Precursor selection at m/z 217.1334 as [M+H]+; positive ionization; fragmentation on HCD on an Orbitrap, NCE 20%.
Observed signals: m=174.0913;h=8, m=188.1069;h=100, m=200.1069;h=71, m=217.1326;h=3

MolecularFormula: C13H16N2O. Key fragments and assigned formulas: 200.1069 C13H14NO+, 188.1069 C12H14NO+, 174.0913 C11H12NO+. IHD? 7. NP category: Alkaloids / Tryptophan alkaloids. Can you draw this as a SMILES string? COc1ccc2c3c([nH]c2c1)C(C)NCC3. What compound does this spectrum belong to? Tetrahydroharmine. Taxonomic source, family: Malpighiaceae.
